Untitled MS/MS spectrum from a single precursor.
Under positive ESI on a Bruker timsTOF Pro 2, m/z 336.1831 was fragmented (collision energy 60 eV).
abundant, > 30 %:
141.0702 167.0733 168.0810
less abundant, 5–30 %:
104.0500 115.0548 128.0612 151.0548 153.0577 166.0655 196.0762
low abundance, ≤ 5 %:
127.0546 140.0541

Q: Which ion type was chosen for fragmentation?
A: [M+H]+
Q: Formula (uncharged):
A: C19H21N5O
Q: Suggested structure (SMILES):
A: Cc1nc(-c2ccccc2)ccc1C(=O)NC(C)C(C)n1cncn1
